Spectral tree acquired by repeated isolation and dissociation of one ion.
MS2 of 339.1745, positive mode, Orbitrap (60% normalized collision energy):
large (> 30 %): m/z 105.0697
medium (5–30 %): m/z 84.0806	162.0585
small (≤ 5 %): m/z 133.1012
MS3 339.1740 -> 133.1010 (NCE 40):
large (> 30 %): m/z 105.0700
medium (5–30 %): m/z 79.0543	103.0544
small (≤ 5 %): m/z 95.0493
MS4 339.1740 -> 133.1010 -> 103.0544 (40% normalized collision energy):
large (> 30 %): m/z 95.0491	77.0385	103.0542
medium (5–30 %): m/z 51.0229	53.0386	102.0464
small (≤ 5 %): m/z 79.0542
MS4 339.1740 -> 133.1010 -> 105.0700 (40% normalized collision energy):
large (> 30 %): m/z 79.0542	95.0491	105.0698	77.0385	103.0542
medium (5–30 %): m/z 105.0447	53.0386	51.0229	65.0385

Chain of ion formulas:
C17H27N2O3S+ -(C7H14N2O3S)-> C10H13+ -(C2H6)-> C8H7+
C17H27N2O3S+ -(C7H14N2O3S)-> C10H13+ -(C2H4)-> C8H9+
Adduct:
[M+H]+
Suggest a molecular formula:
C17H26N2O3S
Structural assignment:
CCC(NC(=O)C1CCCN(S(C)(=O)=O)C1)c1ccc(C)cc1
Name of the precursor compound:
1-methanesulfonyl-N-[1-(4-methylphenyl)propyl]piperidine-3-carboxamide
